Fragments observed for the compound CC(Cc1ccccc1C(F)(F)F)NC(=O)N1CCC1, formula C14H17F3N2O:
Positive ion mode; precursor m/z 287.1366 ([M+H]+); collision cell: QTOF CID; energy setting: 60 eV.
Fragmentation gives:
      mass Relative %        Ion
================================
    83.029          7
    84.045          4    C4H6NO+
    89.039         10      C7H5+
    91.055          5
   109.045        100     C7H6F+
   115.055         23      C9H7+
   116.051         70
   117.071         20
   119.029         11     C8H4F+
   126.046          4
   127.055         67
   135.048         10
   139.036          8    C8H5F2+
   143.073         18    C10H9N+
   144.081         45   C10H10N+
   145.046         10
   146.053         86    C10H7F+
   147.061         52    C10H8F+
   159.042         95    C8H6F3+
   164.087          3  C10H11FN+
CCS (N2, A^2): 155.5
